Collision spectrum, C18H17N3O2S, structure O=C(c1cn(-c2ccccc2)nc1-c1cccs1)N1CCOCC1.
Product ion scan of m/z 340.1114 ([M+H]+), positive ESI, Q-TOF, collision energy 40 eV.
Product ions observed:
77.039 = 3% "C6H5+"; 104.050 = 10%; 122.006 = 2%; 150.002 = 7%; 197.043 = 9%; 225.048 = 2% "C13H9N2S+"; 253.044 = 100% "C14H9N2OS+"; 255.041 = 6%
